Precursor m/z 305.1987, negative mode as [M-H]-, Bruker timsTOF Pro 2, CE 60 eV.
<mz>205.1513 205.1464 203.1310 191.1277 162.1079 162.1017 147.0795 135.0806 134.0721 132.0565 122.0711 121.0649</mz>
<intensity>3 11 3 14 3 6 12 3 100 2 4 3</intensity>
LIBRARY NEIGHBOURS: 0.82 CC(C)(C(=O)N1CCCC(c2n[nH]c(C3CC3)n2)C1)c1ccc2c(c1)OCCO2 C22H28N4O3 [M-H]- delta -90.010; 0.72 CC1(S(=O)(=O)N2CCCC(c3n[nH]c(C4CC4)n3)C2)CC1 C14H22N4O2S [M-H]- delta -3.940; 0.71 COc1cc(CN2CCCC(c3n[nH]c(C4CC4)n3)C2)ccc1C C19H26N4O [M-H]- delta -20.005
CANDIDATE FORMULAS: C16H26N4O2 (+1.3 ppm), C16H34OS2 (+2.8 ppm), C15H31ClN2O2 (-4.7 ppm), C15H30O6 (+5.7 ppm), C14H25F3N4 (+9.3 ppm); 11 CHNOPSFCl formulas within 10 ppm
FORMULA: C16H26N4O2
GROUPS: alcohol; tertiary amine; piperidine
SMILES: OC1(CN2CCCC(c3n[nH]c(C4CC4)n3)C2)CCOCC1
